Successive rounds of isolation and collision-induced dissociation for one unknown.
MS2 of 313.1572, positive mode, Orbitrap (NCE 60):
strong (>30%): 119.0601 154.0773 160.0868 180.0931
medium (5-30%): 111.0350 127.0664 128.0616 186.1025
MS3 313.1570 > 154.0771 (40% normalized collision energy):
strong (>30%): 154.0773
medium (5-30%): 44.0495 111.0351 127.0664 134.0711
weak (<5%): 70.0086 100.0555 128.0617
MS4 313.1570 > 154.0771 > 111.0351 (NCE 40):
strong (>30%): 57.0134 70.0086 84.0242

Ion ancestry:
C16H18FN6+ -(C9H9N3)-> C7H9FN3+ -(C2H5N)-> C5H4FN2+
adduct	[M+H]+
formula	C16H17FN6
smiles	c1(N2CCN(c3ncnc(C)c3F)CC2)nc2ccccc2[nH]1
